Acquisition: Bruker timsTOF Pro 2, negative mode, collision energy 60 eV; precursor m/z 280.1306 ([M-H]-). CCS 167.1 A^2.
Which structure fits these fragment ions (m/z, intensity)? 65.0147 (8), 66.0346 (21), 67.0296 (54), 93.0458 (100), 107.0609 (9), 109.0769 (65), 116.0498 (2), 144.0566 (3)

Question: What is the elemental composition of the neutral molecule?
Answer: C13H19N3O4
Question: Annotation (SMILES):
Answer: CC(C)n1ccc(C(=O)N2CCOC(CC(=O)O)C2)n1
